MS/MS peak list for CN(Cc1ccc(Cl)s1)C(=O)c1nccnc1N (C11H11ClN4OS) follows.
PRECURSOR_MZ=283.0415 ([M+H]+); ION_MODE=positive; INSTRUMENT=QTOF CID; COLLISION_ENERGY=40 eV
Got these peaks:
S above 30% of base peak	130.972 [C5H4ClS+]
M 5-30%	79.029 [C4H3N2+] 94.040 [C4H4N3+] 134.035 [C6H4N3O+] 147.067 [C7H7N4+]
W below 5%	87.000 96.003 [C5H4S+] 96.056 [C4H6N3+] 106.040 [C5H4N3+] 122.035 [C5H4N3O+] 165.078 [C7H9N4O+] 188.028
CCS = 161.1
